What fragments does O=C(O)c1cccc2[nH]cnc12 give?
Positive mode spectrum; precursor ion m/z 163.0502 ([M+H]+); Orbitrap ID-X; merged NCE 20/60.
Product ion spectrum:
{"MZ": [63.023, 81.033, 90.034, 117.045, 135.055, 145.040, 163.050], "y": [4, 2, 34, 27, 8, 7, 100], "annotation": ["", "", "", "C7H5N2+", "C7H7N2O+", "C8H5N2O+", "C8H7N2O2+"]}
